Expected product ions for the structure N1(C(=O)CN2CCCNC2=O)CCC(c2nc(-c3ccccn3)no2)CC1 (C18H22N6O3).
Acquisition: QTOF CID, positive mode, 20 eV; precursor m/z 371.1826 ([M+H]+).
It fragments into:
big peaks: 141.067 [C6H9N2O2+]
mid-size peaks: 113.071 [C5H9N2O+] / 231.125 [C12H15N4O+] / 371.182 [C18H23N6O3+]
Collision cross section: 179.9
